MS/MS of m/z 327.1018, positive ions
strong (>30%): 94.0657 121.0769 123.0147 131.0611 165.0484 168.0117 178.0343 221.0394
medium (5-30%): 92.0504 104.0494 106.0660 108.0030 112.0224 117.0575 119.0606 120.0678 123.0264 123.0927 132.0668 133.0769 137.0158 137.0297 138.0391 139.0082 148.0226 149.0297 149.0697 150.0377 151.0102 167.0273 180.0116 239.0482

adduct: [M+H]+
formula: C14H18N2O5S
fragments: 221.0394 C10H9N2O2S+; 168.0117 C7H6NO2S+; 123.0147 C6H5NS+
smiles: O=C(O)c1csc(C2CCN(C(=O)OC3CCOC3)CC2)n1
instrument: Bruker timsTOF Pro 2
collision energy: 60 eV
ccs: 166.4
